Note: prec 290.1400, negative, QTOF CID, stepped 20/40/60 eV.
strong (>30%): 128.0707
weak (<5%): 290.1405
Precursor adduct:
[M-H]-
Molecular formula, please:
C16H21NO4
Structure, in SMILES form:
CCOc1ccc(CC(=O)N2CCC(C)(C(=O)O)C2)cc1
Give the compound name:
1-[2-(4-ethoxyphenyl)acetyl]-3-methylpyrrolidine-3-carboxylic acid
